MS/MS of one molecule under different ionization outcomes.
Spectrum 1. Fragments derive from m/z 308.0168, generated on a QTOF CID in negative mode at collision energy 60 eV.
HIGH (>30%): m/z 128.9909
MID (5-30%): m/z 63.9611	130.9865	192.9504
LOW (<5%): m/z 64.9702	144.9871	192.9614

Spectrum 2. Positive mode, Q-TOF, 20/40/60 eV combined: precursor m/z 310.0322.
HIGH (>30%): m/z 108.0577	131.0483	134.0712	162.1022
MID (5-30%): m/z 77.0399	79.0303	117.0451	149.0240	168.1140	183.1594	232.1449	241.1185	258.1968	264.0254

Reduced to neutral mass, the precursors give 309.0241 from 308.0168 as [M-H]-; 309.0249 from 310.0322 as [M+H]+.
Formula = C11H13ClFNO4S
Fragments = from the [M-H]- precursor, 128.9909 C6H3ClF-; 64.9702 HO2S-; 63.9611 O2S-
Name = 2-(N-propyl-3-chloro-4-fluorobenzenesulfonamido)acetic acid
Smiles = CCCN(CC(=O)O)S(=O)(=O)c1ccc(F)c(Cl)c1
